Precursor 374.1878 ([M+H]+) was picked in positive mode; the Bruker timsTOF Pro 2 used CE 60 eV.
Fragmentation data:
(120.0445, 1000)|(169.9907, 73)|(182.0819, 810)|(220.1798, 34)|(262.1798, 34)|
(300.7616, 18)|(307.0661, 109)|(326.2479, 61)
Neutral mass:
373.1802
Formulas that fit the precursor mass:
C20H24FN3O3 (+0.9 ppm), C13H29FN3O6P (+7.3 ppm), C16H20FN9O (+8.1 ppm), C16H28FN5S2 (+9.4 ppm), C18H32NO3PS (-9.5 ppm); 70 CHNOPSFCl formulas within 10 ppm
Elemental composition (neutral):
C20H24FN3O3
Product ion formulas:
220.1798 C13H22N3+, 120.0445 C7H6NO+
Which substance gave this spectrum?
N-{[4-({1-[2-(4-fluorophenoxy)ethyl]pyrrolidin-3-yl}oxy)pyridin-2-yl]methyl}acetamide
Structural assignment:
CC(=O)NCc1cc(OC2CCN(CCOc3ccc(F)cc3)C2)ccn1
